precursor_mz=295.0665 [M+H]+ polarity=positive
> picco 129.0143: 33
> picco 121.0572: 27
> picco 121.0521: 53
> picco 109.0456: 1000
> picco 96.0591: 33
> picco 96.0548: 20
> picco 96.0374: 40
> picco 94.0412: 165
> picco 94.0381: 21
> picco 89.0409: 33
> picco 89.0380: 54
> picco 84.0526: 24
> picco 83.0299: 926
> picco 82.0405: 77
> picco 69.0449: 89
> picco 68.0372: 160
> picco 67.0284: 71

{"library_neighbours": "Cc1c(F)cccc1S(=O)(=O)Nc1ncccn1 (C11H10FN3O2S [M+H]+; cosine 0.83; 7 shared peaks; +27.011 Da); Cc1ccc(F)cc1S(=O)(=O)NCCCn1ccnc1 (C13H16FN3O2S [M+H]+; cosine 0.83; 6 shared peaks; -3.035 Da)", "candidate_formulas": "C20H7FN2 (-0.3 ppm), C12H11FN4O2S (+1.9 ppm), C17H8F2N2O (-4.2 ppm), C11H15FO6S (+6.4 ppm), C9H17F3O3S2 (+7.1 ppm); 57 CHNOPSFCl formulas within 10 ppm", "formula": "C12H11FN4O2S", "fragments": "109.0456 C7H6F+; 96.0374 C6H5F+; 89.0380 C7H5+; 82.0405 C3H4N3+; 69.0449 C3H5N2+; 68.0372 C3H4N2+; 67.0284 C3H3N2+", "groups": "nitrile; sulfonamide; benzene ring; pyrazole; aryl fluoride", "smiles": "Cc1cc(F)cc(S(=O)(=O)Nc2cnn(CC#N)c2)c1", "instrument": "Bruker timsTOF Pro 2", "collision_energy": "60 eV", "ccs": "173.1"}
